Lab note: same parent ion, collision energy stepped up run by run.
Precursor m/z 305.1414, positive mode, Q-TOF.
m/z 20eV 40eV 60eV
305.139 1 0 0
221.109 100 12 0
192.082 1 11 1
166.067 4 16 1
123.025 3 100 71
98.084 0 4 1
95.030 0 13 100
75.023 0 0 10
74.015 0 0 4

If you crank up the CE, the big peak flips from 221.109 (C12H14FN2O+) to 95.030 (C6H4F+).
Adduct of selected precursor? [M+H]+
Fragment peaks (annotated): 221.109 C12H14FN2O+; 192.082 C11H11FNO+; 166.067 C9H9FNO+; 123.025 C7H4FO+; 95.030 C6H4F+
Which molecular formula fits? C15H17FN4O2
Proposed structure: Cc1noc(CN2CCN(C(=O)c3cccc(F)c3)CC2)n1
